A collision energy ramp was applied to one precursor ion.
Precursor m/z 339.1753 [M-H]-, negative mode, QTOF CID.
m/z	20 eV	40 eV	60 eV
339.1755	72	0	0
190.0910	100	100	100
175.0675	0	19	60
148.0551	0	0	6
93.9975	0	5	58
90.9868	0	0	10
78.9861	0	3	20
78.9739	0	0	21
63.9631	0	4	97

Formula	C17H28N2O3S
Name	2-[(4-methylcyclohexyl)sulfamoyl]-N-{tricyclo[3.2.1.0,2,4]octan-3-yl}acetamide
Smiles	CC1CCC(NS(=O)(=O)CC(=O)NC2C3C4CCC(C4)C23)CC1
